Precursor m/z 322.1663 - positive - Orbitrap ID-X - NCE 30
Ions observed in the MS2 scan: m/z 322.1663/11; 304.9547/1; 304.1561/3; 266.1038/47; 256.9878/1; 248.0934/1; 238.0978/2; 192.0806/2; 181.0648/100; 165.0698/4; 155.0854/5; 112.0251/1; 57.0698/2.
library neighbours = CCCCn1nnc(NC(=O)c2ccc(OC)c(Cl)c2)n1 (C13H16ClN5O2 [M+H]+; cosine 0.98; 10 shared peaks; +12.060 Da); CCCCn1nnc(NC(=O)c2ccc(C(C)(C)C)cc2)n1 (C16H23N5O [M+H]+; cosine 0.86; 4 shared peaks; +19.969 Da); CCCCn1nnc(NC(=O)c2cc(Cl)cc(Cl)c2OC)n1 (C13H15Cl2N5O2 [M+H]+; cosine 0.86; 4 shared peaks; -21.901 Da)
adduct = [M+H]+
formula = C18H19N5O
smiles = CCCCn1nnc(NC(=O)c2ccc(-c3ccccc3)cc2)n1
